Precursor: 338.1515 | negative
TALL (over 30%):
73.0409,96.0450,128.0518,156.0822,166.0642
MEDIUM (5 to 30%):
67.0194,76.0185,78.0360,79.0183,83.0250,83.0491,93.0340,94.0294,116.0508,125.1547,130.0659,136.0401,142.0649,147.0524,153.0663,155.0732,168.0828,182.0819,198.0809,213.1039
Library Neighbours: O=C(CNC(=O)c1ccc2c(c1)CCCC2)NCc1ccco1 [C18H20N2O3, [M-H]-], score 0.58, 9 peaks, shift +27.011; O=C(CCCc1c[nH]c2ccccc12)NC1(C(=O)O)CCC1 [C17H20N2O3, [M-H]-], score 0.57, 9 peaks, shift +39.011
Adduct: [M-H]-
Candidate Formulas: C11H23ClFN7O2 (+0.6 ppm), C19H21N3O3 (+1.4 ppm), C9H19F2N9O3 (+2.6 ppm), C11H25N5O5S (+3.4 ppm); 46 CHNOPSFCl formulas within 10 ppm
Formula: C19H21N3O3
Fragments: 156.0822 C11H10N-, 153.0663 C7H9N2O2-, 128.0518 C9H6N-, 116.0508 C8H6N-, 96.0450 C5H6NO-, 78.0360 C5H4N-, 73.0409 C2H5N2O-, 67.0194 C4H3O-
Groups: amide; benzene ring; indole; furan
Smiles: O=C(CCCc1c[nH]c2ccccc12)NCC(=O)NCc1ccco1
Instrument: Bruker timsTOF Pro 2
Collision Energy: 60 eV
Ccs: 191.9
